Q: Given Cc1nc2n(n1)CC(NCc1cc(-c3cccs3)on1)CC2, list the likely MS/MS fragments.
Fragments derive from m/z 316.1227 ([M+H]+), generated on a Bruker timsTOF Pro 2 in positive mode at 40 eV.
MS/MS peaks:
95.061 4 C5H7N2+
97.011 20
98.072 3 C4H8N3+
109.011 3
110.072 20 C5H8N3+
110.991 16
122.072 14 C6H8N3+
124.088 6 C6H10N3+
134.072 7 C7H8N3+
136.088 100 C7H10N3+
138.103 3 C7H12N3+
164.018 3 C8H6NOS+
165.114 17 C8H13N4+
166.033 4 C8H8NOS+
178.033 3 C9H8NOS+
